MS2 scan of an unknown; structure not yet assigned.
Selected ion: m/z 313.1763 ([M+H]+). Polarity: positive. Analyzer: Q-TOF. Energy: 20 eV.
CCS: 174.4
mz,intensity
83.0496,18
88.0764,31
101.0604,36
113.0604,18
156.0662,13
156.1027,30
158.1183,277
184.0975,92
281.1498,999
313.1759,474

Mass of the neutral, [M+H]+ basis: 313.1763 - 1.0073 = 312.1690 Da
Q: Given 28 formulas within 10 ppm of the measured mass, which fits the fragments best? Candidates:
C15H24N2O5 +1.6 ppm, 100%
C13H26F2N2O2S +2.3 ppm, 100%
C9H25N6O4P +4.9 ppm, 93%
C13H23F3N2O3 +9.4 ppm, 93%
Tied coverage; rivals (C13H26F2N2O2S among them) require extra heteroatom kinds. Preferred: C15H24N2O5, +1.6 ppm, RDBE 5.
Candidate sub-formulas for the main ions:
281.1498 C14H21N2O4+, loss of methanol (CH4O)
184.0975 C9H14NO3+, loss of C6H11NO2
158.1183 C8H16NO2+, loss of C7H9NO3
101.0604 C5H9O2+, loss of C10H16N2O3
88.0764 C4H10NO+, loss of C11H15NO4
Pretty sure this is methyl 1-[({7-methyl-2,6-dioxa-9-azaspiro[4.5]decane-9-carbonyl}amino)methyl]cyclopropane-1-carboxylate, C15H24N2O5, SMILES COC(=O)C1(CNC(=O)N2CC(C)OC3(CCOC3)C2)CC1.
